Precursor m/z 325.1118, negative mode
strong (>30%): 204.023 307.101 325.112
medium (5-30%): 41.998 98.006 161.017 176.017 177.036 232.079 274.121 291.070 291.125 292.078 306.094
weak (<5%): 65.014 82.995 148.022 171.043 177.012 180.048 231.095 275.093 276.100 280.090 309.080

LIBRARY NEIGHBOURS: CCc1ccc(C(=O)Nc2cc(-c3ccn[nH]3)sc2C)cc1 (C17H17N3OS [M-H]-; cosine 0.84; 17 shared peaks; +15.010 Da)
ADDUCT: [M-H]-
NEUTRAL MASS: 326.1201
FORMULA: C17H18N4OS
NAME: 3-(DIMETHYLAMINO)-N-[2-METHYL-5-(1H-PYRAZOL-5-YL)THIOPHEN-3-YL]BENZAMIDE
SMILES: Cc1sc(-c2ccn[nH]2)cc1NC(=O)c1cccc(N(C)C)c1
INSTRUMENT: Orbitrap ID-X
COLLISION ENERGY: NCE 45
